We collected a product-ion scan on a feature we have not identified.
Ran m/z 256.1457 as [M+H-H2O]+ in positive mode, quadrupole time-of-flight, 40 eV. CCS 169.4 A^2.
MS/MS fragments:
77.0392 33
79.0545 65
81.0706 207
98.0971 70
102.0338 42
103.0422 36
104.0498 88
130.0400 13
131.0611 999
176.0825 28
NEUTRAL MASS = 273.1477
FORMULA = C15H19N3O2
GROUPS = amide, alcohol, aniline nitrogen, nitrile, benzene ring
SMILES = N#Cc1ccc(NCC(=O)NCC2(O)CCCC2)cc1
